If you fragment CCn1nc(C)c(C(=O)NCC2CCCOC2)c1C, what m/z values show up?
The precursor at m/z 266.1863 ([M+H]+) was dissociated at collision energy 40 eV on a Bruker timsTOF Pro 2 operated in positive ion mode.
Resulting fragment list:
ABUNDANT, >30%: 97.077, 123.056, 125.108, 151.087. LESS ABUNDANT, 5-30%: 122.048. LOW ABUNDANCE, <5%: 95.061.
Collision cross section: 166.6
